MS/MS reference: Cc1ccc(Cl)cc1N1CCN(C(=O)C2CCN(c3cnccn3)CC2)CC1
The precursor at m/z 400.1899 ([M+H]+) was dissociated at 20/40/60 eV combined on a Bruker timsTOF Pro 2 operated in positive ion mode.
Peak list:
79.030/0.02
108.056/0.42
134.072/0.12
160.087/0.02
162.104/0.33
168.059/0.04
172.088/0.05
190.098/0.65
211.101/0.10
400.191/1.00
CCS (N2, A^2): 203.4
